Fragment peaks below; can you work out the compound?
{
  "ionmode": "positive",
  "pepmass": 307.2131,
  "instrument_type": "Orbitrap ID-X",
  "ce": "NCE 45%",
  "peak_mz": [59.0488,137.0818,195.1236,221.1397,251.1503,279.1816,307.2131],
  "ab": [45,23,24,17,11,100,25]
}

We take [M+H]+, so the intact neutral weighs 307.2131 - 1.0073 = 306.2058 Da.
Of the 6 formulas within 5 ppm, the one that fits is C16H26N4O2 (+0.8 ppm, RDBE 6).
Explained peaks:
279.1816 C14H23N4O2+, loss of ethylene (C2H4)
251.1503 C12H19N4O2+, loss of C4H8
221.1397 C11H17N4O+, loss of C5H10O
195.1236 C9H15N4O+, loss of C7H12O
137.0818 C6H9N4+, loss of C10H18O2
59.0488 C3H7O+, loss of C13H20N4O
Fragmentation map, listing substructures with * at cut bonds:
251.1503 *c1nnc(N2CCOC3(CCC3)C2)n1CCOC
195.1236 *N(*)c1nnc(C2CCC2)n1CCOC
59.0488 *CCOC
The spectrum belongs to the C16H26N4O2 compound COCCn1c(C2CCC2)nnc1N1CCOC2(CCC2)C1.
